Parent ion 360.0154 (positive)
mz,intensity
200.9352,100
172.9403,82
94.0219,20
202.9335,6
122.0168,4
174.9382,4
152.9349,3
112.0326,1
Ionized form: [M+H]+
State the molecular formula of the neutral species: C16H11BrFN3O
Key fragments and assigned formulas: 200.9352 C7H3BrFO+, 172.9403 C6H3BrF+, 94.0219 C6H3F+
Contained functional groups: amide, benzene ring, pyrazole, aryl fluoride, aryl bromide
Q: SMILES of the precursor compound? c1cccc(-n2cc(NC(=O)c3c(F)cccc3Br)cn2)c1
Putative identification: 2-bromo-6-fluoro-N-(1-phenyl-1H-pyrazol-4-yl)benzamide
MS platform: Bruker timsTOF Pro 2
Collision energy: 60 eV
CCS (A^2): 177.4
